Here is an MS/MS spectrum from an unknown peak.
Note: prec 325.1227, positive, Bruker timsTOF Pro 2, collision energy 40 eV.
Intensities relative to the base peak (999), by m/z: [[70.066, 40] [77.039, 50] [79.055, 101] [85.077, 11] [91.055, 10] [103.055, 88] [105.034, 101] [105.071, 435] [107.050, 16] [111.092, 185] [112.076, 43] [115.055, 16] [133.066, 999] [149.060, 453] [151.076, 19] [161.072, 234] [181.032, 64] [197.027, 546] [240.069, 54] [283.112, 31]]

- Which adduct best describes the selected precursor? [M+H]+
- Neutral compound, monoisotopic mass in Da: 324.1144
- List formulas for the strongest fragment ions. 197.027 C9H9O3S+; 133.066 C9H9O+; 105.071 C8H9+
- What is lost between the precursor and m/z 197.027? C6H12N2O
- Provide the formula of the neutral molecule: C15H20N2O4S
- Please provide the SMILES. CC1CC(=O)NCCN1S(=O)(=O)c1ccc2c(c1)CCCO2
